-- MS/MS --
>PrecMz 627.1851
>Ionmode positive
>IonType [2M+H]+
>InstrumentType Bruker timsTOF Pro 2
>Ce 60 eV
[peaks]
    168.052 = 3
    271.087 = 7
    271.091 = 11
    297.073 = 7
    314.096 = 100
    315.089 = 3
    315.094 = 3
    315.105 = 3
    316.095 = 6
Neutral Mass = 313.0885
Formula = C16H15N3O2S
Fragments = 314.096 C16H16N3O2S+; 271.091 C15H15N2OS+
Rdbe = 11
Smiles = CC(C)c1csc2nc(-c3cccc(C(N)=O)c3)[nH]c(=O)c12
